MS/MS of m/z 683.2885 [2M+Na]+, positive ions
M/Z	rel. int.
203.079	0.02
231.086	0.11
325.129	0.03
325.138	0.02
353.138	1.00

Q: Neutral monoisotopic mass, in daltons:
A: 330.1492
Q: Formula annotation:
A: C17H19FN4O2
Q: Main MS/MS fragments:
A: 353.138 C17H19FN4NaO2+
Q: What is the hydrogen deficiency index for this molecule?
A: 10
Q: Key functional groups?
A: amide; benzene ring; aryl fluoride
Q: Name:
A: 4-[2-(2-fluorophenyl)azetidine-1-carbonyl]-1-[(3-methyloxetan-3-yl)methyl]-1H-1,2,3-triazole
Q: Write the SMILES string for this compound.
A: C1OCC1(C)Cn1cc(C(=O)N2CCC2c2ccccc2F)nn1
Q: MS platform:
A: Bruker timsTOF Pro 2
Q: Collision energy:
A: 40 eV
Q: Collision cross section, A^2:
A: 263.9
